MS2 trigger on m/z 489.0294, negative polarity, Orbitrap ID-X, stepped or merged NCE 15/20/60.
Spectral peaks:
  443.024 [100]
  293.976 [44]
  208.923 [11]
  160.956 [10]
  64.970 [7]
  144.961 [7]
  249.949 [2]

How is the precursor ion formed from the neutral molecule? [M+HCOO]-
Give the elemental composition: C18H18Cl2N2O5S
Which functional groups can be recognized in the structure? amide, methoxy, sulfonamide, benzene ring, morpholine, aryl chloride
Please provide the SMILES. COc1ccc(NC(=O)c2cc(S(=O)(=O)N3CCOCC3)c(Cl)cc2Cl)cc1
